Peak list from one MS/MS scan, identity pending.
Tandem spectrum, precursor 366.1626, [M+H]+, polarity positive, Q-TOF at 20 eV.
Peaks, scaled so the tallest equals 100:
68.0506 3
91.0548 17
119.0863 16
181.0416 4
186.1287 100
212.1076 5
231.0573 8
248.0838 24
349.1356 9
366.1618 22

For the [M+H]+ case the neutral comes to 366.1626 - 1.0073 = 365.1553 Da.
Accurate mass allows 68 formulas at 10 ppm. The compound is C21H20FN3O2 (+3.7 ppm, 13 rings plus double bonds).
Which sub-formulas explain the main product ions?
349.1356 C21H18FN2O2+, loss of ammonia (H3N)
248.0838 C12H11FN3O2+, loss of C9H10
231.0573 C12H8FN2O2+, loss of C9H13N
181.0416 C8H6FN2O2+, loss of C13H15N
Bond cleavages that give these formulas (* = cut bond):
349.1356 *C(=O)c1cc(NC(=O)c2cccn2C(C)Cc2ccccc2)ccc1F
248.0838 *n1cccc1C(=O)Nc1ccc(F)c(C(N)=O)c1
231.0573 *C(=O)c1cc(NC(=O)c2cccn2*)ccc1F
181.0416 *C(=O)Nc1ccc(F)c(C(N)=O)c1
Taken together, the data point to CC(Cc1ccccc1)n1cccc1C(=O)Nc1ccc(F)c(C(N)=O)c1 (C21H20FN3O2).
This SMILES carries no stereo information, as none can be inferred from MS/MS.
